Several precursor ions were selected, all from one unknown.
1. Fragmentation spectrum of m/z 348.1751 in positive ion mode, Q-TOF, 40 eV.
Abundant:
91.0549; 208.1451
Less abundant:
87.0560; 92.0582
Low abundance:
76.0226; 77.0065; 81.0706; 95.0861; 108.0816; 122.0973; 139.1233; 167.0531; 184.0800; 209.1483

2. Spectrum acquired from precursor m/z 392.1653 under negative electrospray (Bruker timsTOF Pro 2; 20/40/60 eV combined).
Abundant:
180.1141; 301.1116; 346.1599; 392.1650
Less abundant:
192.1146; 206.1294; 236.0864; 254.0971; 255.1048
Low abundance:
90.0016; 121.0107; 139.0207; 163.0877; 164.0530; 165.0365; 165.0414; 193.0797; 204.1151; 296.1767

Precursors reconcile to 347.1678 from 348.1751 as [M+H]+; 347.1671 from 392.1653 as [M+HCOO]-.
formula: C18H25N3O2S
fragments: from the [M+HCOO]- precursor, 346.1599 C18H24N3O2S-, 254.0971 C11H16N3O2S-, 236.0864 C11H14N3OS-, 206.1294 C11H16N3O-, 180.1141 C9H14N3O-
smiles: N#CC1CCC(CNC(=O)NCCS(=O)Cc2ccccc2)CC1
